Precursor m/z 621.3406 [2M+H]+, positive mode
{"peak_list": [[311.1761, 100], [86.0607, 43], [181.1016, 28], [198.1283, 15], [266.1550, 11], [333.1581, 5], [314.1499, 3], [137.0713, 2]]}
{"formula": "C19H22N2O2", "smiles": "c1(C)cccc(-c2cccc(CNC(=O)C3CC(O)CN3)c2)c1", "instrument": "Bruker timsTOF Pro 2", "collision_energy": "40 eV", "ccs": "234.7"}
